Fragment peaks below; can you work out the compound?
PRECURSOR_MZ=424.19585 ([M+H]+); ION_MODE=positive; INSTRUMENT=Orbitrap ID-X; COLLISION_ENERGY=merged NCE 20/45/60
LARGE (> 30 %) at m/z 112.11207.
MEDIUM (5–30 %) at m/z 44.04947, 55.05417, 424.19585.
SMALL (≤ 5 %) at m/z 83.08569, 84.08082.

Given [M+H]+, one obtains M = 424.19585 - 1.0073 = 423.1886 Da.
A 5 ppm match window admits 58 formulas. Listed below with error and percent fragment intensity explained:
C16H30ClN5O6 +0.3 ppm, 100%
C15H30N5O7P +0.7 ppm, 100%
C20H24F3N5O2 +0.9 ppm, 100%
C21H29NO8 -1.8 ppm, 100%
While C20H24F3N5O2 and C21H29NO8 explain an equal share of the peaks, the assignment goes to C20H24F3N5O2 (+0.9 ppm, RDBE 10).
Explained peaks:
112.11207 C7H14N+, loss of C13H11F3N4O2
84.08082 C5H10N+, loss of C15H15F3N4O2; tetrahydropyridinium (piperidine type)
55.05417 C4H7+, loss of C16H18F3N5O2
44.04947 C2H6N+, loss of C18H19F3N4O2
Formula C20H24F3N5O2 - structure CC1CCCCN1CC(=O)Nc1ccc(F)c(NC(=O)c2cnn(C)c2C(F)F)c1.
Stereochemistry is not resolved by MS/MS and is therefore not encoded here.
